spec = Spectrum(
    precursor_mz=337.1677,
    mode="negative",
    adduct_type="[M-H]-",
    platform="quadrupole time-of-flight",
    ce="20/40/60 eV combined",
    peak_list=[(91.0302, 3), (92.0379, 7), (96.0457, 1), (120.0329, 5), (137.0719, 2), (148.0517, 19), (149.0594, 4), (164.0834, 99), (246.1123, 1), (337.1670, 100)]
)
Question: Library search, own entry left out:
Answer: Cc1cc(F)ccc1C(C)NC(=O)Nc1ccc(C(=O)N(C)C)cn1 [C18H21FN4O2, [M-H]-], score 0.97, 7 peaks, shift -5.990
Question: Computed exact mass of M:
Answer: 338.1743
Question: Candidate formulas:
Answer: C19H22N4O2 (+2.1 ppm), C12H19FN10O (+6.6 ppm), C12H27N4O5P (+9.1 ppm); 38 CHNOPSFCl formulas within 10 ppm
Question: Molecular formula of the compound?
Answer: C19H22N4O2
Question: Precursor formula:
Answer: C19H21N4O2-
Question: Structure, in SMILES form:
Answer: CN(C)C(=O)c1ccc(NC2CC(=O)N(Cc3ccccc3)C2)nc1
